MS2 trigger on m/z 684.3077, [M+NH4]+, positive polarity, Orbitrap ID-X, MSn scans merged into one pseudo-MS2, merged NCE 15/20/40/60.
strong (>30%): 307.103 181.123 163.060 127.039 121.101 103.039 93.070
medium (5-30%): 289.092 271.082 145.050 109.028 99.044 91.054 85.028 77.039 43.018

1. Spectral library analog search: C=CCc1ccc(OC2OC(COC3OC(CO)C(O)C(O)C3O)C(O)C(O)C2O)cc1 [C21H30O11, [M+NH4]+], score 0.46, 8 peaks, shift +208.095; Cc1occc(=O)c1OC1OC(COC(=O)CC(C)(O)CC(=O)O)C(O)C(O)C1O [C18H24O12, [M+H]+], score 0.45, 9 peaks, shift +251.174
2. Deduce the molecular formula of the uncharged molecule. C29H46O17
3. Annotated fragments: 307.103 C12H19O9+, 181.123 C11H17O2+, 163.060 C6H11O5+, 121.101 C9H13+, 93.070 C7H9+
4. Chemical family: Saccharolipids
5. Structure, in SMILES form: C=CC(C)(CCC=C(C)C(=O)OC)OC1OC(COC(=O)CC(C)(O)CC(=O)O)C(OC2OC(CO)C(O)C(O)C2O)C(O)C1O
